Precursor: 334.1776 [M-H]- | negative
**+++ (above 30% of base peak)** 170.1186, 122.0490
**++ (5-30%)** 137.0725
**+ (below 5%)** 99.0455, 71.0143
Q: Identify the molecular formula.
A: C17H25N3O4
Q: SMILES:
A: COc1ncc(C)cc1NC(=O)NC(C)C1CC(C(=O)O)C1(C)C
Q: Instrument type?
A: Bruker timsTOF Pro 2
Q: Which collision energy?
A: 40 eV
Q: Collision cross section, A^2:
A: 187.6
